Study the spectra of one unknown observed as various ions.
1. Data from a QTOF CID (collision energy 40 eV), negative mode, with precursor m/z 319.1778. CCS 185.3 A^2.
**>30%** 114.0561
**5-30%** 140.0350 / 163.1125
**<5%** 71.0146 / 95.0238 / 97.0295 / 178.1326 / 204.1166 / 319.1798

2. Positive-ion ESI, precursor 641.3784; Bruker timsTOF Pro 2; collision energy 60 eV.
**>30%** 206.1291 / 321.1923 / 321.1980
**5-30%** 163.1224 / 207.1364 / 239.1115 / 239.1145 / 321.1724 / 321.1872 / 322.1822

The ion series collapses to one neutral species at 320.1851 from 319.1778 as [M-H]-; 320.1856 from 641.3784 as [2M+H]+.
Formula	C16H24N4O3
Fragments	from the [2M+H]+ precursor, 321.1923 C16H25N4O3+; 239.1145 C10H15N4O3+; 206.1291 C11H16N3O+; 163.1224 C10H15N2+
Smiles	Cn1cc(NC(=O)NC2CC(C(=O)O)C2)c(C2CCCCC2)n1
